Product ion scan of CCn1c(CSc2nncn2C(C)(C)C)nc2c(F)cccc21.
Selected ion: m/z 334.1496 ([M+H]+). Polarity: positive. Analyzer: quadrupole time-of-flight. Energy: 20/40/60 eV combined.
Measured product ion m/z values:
109.045 = 9%,
136.056 = 10%,
137.051 = 8%,
149.051 = 14%,
150.059 = 9%,
151.067 = 5%,
175.067 = 11%,
177.083 = 100%,
181.024 = 6%,
209.055 = 55%,
278.087 = 96%,
334.151 = 13%
Ion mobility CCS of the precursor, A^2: 175.5
